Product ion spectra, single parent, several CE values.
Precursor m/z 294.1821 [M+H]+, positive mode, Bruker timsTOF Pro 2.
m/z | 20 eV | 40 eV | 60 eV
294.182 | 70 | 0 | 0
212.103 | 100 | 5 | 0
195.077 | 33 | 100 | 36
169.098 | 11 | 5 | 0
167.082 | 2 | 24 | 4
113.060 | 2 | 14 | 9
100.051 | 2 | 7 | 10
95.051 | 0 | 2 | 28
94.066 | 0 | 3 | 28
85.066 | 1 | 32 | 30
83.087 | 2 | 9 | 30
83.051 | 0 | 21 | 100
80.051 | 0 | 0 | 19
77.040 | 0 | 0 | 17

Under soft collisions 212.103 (C9H14N3O3+) leads; under hard collisions 83.051 (C5H7O+) leads.
Annotate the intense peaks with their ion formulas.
212.103 C9H14N3O3+, 195.077 C9H11N2O3+, 169.098 C8H13N2O2+, 167.082 C8H11N2O2+, 100.051 C3H6N3O+, 95.051 C6H7O+, 94.066 C6H8N+, 85.066 C5H9O+
What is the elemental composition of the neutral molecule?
C15H23N3O3
Top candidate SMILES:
O=C(Cc1noc(C2CCOCC2)n1)NC1CCCCC1
Any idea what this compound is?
N-cyclohexyl-2-[5-(oxan-4-yl)-1,2,4-oxadiazol-3-yl]acetamide
